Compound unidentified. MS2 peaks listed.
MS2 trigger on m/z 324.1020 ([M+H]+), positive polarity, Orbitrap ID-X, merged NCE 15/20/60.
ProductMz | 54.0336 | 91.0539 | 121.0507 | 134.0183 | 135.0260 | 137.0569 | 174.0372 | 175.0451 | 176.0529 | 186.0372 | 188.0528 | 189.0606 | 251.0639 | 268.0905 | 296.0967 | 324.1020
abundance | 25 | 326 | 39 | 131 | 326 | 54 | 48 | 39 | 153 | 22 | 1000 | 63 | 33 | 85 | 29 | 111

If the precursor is [M+H]+, then M = 324.1020 - 1.0073 = 323.0947 Da.
Candidates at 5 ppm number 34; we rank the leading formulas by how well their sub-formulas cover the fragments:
C15H13N7S -1.8 ppm, 100%
C9H12F3N7O3 -2.0 ppm, 100%
C17H16F3NS -2.6 ppm, 92%
Result: C15H13N7S (-1.8 ppm, RDBE 13). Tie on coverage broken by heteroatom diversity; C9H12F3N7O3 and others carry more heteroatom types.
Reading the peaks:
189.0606 C11H11NS+, loss of C4H3N6
188.0528 C11H10NS+, loss of C4H4N6
176.0529 C10H10NS+, loss of C5H4N6
174.0372 C10H8NS+, loss of C5H6N6
137.0569 C4H5N6+, loss of C11H9NS
Final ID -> c1ccc(-c2csc(CCNc3ccc4nnnn4n3)n2)cc1 | C15H13N7S
